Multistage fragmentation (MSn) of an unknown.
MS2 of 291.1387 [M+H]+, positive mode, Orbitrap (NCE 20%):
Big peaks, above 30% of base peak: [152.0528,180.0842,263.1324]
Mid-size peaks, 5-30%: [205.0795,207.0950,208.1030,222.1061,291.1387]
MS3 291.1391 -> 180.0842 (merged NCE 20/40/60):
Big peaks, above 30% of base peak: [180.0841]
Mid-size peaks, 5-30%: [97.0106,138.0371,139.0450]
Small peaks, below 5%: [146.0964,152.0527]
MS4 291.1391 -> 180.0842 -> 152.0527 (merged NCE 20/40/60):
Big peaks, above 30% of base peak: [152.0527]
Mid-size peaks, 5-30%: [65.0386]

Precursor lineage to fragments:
C13H19N6S+ -(C3H5N5)-> C10H14NS+ -(C2H4)-> C8H10NS+
Top-ranked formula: C13H18N6S. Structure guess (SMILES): Cn1nnnc1N1CCCC(c2nc3c(s2)CCC3)C1.
